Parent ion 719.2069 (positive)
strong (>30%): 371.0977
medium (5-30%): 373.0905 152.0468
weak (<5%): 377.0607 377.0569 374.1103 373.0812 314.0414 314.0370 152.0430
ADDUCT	[2M+Na]+
FORMULA	C16H20N4OS2
PRECURSOR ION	C32H40N8NaO2S4+
FRAGMENTS	314.0414 C15H12N3OS2+
GROUPS	amide; thioether; thiophene; pyrimidine
SMILES	CC1CCc2c(sc3nc(SCC(=O)N4CCC4)nc(N)c23)C1
INSTRUMENT	Bruker timsTOF Pro 2
COLLISION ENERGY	60 eV
CCS	252.1
